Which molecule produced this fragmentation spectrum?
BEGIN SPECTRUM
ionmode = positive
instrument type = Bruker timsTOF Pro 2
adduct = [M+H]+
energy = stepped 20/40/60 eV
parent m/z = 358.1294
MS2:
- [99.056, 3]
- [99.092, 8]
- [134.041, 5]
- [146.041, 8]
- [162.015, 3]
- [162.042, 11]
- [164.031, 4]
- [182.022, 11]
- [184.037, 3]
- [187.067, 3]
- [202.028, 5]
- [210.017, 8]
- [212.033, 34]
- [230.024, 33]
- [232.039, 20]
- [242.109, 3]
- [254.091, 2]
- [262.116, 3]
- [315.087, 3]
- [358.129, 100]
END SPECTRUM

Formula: C15H15F4N5O
Smiles: O=C(c1nnn(-c2ccccc2F)c1C(F)(F)F)N1CCCNCC1
